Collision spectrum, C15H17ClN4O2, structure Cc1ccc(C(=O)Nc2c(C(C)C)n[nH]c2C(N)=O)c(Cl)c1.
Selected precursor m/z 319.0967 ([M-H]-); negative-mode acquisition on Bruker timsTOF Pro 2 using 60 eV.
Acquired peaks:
- intense, >30%: 133.0161 [C5HN4O-] 134.0348 [C6H4N3O-] 135.0436 150.0665 [C7H8N3O-] 159.0312 [C7H3N4O-] 175.0618 [C8H7N4O-]
- moderate, 5-30%: 107.0260 108.0195 [C4H2N3O-] 132.0559 [C7H6N3-] 133.0507 [C6H5N4-] 148.0525 [C7H6N3O-] 160.0390 197.0582 217.0196 222.0654 [C13H8N3O-] 224.0829 [C13H10N3O-]
